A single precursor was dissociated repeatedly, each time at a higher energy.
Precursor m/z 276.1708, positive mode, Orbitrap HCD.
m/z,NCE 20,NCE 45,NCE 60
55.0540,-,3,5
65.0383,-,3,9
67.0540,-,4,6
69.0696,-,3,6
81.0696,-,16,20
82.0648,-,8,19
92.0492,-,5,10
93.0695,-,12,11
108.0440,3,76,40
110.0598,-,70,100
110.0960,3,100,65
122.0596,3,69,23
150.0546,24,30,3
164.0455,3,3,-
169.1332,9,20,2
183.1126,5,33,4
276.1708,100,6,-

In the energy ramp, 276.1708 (C15H22N3O2+) starts as the base peak and 110.0598 (C6H8NO+) ends as it.
What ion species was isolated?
[M+H]+
Elemental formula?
C15H21N3O2
Putative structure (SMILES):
O=C(COCc1ccccn1)NC12CCCC1NCC2
